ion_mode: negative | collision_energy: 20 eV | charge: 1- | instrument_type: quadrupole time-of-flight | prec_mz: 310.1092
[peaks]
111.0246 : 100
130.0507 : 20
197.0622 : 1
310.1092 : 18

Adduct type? [M-H]-
MONOISOTOPIC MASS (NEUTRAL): 311.1169
Which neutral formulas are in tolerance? C11H17N7O2S (+0.1 ppm), C15H18FNO5 (-1.4 ppm), C9H19FN5O4P (+2.0 ppm), C16H22FNS2 (-4.2 ppm); 42 CHNOPSFCl formulas within 10 ppm
Predicted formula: C15H18FNO5
Fragment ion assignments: 130.0507 C5H8NO3-, 111.0246 C6H4FO-
Tentative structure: O=C(O)C1COCCN1C(=O)CCCOc1cccc(F)c1
Structure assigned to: 4-[4-(3-fluorophenoxy)butanoyl]morpholine-3-carboxylic acid
